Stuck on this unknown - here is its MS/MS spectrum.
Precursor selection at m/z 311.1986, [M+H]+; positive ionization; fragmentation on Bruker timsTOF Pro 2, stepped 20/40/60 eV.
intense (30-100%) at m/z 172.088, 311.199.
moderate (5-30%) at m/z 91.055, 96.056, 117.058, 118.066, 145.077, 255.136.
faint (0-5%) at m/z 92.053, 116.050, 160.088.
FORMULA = C17H22N6
SMILES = Cc1cc(CNc2ccnn2CC(C)C)ccc1-n1cncn1
